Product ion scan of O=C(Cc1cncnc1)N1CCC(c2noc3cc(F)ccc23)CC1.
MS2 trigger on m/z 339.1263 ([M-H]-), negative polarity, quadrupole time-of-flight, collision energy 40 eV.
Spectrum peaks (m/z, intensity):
111.025 15
116.014 6
124.033 3
136.020 100
138.036 8
140.051 5
176.054 3
202.067 21
219.095 7
Collision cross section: 178.1
